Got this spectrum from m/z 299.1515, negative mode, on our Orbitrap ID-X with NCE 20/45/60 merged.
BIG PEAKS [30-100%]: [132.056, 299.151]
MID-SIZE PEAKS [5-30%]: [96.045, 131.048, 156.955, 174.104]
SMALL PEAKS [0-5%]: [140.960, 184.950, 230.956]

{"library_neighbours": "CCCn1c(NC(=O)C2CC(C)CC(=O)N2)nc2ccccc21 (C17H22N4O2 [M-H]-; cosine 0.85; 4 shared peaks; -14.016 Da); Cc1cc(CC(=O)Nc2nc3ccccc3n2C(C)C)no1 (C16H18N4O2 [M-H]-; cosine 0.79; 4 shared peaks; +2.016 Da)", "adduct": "[M-H]-", "candidate_formulas": "C16H20N4O2 (+0.5 ppm), C12H25FO7 (+1.1 ppm), C9H20N10S (-1.8 ppm), C13H21FN4O3 (-3.3 ppm), C11H21ClN8 (+3.4 ppm); 13 CHNOPSFCl formulas within 5 ppm", "formula": "C16H20N4O2", "precursor_ion": "C16H19N4O2-", "smiles": "CCCn1c(NC(=O)C2CCCC(=O)N2)nc2ccccc21"}
